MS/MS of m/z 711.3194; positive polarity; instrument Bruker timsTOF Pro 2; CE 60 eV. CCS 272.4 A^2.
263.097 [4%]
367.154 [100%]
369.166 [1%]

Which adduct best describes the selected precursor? [2M+Na]+. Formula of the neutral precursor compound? C18H21FN4O2.
